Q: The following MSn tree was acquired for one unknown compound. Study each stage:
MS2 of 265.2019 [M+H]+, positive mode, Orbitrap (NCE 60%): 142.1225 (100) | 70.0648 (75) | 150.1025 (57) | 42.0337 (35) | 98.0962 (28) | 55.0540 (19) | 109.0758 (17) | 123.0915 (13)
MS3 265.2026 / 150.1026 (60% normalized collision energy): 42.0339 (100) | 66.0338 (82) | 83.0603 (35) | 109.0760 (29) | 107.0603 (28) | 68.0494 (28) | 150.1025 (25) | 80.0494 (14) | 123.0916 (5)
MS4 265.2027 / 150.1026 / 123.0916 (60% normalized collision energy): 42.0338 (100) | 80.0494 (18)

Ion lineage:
C14H25N4O+, minus C6H13NO gives C8H12N3+, minus CHN gives C7H11N2+
Q: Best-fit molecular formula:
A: C14H24N4O
Q: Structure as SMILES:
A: CC1(C)CN(CCNc2cc(C)nc(C)n2)CCO1
